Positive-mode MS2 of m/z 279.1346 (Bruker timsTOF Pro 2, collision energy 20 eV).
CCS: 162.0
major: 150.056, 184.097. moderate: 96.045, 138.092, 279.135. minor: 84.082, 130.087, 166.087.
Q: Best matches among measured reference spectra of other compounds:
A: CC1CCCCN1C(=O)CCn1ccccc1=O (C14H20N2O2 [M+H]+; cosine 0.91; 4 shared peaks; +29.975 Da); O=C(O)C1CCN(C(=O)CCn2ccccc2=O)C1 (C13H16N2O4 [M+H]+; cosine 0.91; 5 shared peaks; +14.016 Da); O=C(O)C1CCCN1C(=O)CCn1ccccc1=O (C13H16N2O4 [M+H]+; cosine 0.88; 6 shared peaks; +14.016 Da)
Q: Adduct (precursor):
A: [M+H]+
Q: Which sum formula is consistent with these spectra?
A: C14H18N2O4
Q: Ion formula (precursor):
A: C14H19N2O4+
Q: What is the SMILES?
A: CC1(C(=O)O)CCN(C(=O)CCn2ccccc2=O)C1
